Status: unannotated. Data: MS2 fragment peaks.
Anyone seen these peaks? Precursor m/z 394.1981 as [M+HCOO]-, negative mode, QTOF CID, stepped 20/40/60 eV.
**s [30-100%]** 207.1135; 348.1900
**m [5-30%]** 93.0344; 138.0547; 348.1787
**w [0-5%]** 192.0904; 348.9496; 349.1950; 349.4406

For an [M+HCOO]- ion, the uncharged species has mass 394.1981 - 44.9982 = 349.1999 Da.
formula_candidates=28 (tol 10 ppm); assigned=C18H27N3O4; error=-0.7 ppm; rdbe=7
Annotated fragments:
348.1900 C18H26N3O4-, loss of formic acid from the adduct (CH2O2)
207.1135 C11H15N2O2-, loss of C8H13NO4
192.0904 C10H12N2O2-, loss of C9H16NO4
138.0547 C7H8NO2-, loss of C12H20N2O4
93.0344 C6H5O-, loss of C13H23N3O5
Fragment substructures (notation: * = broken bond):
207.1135 *N1CCN(C(=O)c2cc(C)oc2C)CC1
138.0547 *N(*)C(=O)c1cc(C)oc1C
93.0344 *c1cc(C)oc1C
Identity: 4-(2,5-dimethylfuran-3-carbonyl)-N-[(1r,4r)-4-hydroxycyclohexyl]piperazine-1-carboxamide, C18H27N3O4, structure Cc1cc(C(=O)N2CCN(C(=O)NC3CCC(O)CC3)CC2)c(C)o1.
